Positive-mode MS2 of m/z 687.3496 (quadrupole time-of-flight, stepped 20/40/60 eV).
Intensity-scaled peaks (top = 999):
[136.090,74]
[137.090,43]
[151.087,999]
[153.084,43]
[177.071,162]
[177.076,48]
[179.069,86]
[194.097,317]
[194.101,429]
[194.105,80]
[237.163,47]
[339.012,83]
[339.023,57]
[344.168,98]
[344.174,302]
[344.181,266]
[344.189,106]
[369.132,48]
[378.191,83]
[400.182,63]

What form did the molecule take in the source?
[2M+H]+
Give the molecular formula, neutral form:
C19H25N3OS
Identify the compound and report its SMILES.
CC1SCCN(Cc2ccc(C(=O)N(C)C)[nH]2)C1c1ccccc1
